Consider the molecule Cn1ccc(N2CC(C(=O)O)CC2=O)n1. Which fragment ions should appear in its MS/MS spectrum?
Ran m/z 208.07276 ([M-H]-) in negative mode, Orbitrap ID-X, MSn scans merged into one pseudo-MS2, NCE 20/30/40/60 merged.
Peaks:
> 30 %: 164.08227 [C8H10N3O-],99.00830 [C4H3O3-],208.07182 [C9H10N3O3-] | 5–30 %: 55.01865 [C3H3O-],122.03557 [C5H4N3O-],41.99823 [CNO-],67.01854 [C4H3O-],178.06154 [C8H8N3O2-],96.05639 [C4H6N3-] | ≤ 5 %: 81.03284 [C3H3N3-]
